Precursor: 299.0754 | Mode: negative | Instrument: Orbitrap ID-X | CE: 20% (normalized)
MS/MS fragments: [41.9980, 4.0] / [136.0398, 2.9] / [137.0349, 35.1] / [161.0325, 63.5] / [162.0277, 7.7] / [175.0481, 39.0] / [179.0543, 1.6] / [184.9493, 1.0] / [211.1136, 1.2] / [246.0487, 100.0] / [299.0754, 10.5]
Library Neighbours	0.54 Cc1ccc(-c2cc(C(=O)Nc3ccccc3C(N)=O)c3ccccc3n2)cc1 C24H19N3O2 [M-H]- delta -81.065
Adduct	[M-H]-
Candidate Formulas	C11H22Cl2N2OS (-1.0 ppm), C8H18FN4O3PS (+1.8 ppm), C11H15F3O6 (+2.0 ppm), C12H11F3N4O2 (-2.4 ppm); 23 CHNOPSFCl formulas within 5 ppm
Formula	C12H11F3N4O2
Smiles	CN(CCC#N)C(=O)C(=O)Nc1cc(C(F)(F)F)ccn1
